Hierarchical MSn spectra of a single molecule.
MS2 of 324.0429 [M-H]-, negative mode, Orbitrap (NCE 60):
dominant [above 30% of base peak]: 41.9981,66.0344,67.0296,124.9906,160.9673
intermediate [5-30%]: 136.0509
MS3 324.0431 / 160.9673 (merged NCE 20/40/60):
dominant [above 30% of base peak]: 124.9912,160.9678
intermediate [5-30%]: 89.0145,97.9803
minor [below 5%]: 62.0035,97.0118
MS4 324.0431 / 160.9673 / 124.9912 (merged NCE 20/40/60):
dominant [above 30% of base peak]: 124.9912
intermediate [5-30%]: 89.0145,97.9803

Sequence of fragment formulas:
C13H12Cl2N5O-, minus C8H9N3O gives C5H3Cl2N2-, minus ClH gives C5H2ClN2-
Formula	C13H13Cl2N5O
Smiles	O=C(c1ccn[nH]1)N1CCN(c2ncc(Cl)cc2Cl)CC1
